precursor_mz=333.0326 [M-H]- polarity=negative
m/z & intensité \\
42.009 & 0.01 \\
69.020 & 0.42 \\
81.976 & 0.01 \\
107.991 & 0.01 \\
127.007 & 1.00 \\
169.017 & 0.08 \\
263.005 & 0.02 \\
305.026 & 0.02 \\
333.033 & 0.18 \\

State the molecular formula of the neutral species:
C13H11ClN6OS
What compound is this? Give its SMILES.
O=C(CC(c1ccsc1)n1cnnn1)Nc1ccc(Cl)cn1
Instrument:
Orbitrap ID-X, MSn scans merged into one pseudo-MS2
CE:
stepped or merged NCE 15/20/40/60
